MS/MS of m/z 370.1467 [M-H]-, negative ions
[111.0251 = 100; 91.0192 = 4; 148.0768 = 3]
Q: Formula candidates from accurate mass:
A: C21H22FNO4 (+1.9 ppm), C19H24F3NOS (+2.4 ppm), C11H23F2N7O3S (-3.1 ppm), C16H31ClFNOS2 (+5.4 ppm), C10H22FN7O7 (-6.7 ppm); 74 CHNOPSFCl formulas within 10 ppm
Q: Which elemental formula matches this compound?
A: C21H22FNO4
Q: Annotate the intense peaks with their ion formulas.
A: 148.0768 C9H10NO-; 111.0251 C6H4FO-; 91.0192 C6H3O-
Q: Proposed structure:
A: O=C(O)c1ccc(CCC(=O)N2CCC(Oc3ccc(F)cc3)CC2)cc1
Q: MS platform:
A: Bruker timsTOF Pro 2
Q: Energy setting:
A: 40 eV
Q: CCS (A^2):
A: 187.0
